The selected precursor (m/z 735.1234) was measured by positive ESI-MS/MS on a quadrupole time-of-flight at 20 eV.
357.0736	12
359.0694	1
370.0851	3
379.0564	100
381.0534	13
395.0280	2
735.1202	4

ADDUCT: [2M+Na]+
FORMULA: C15H17FN2O3S2
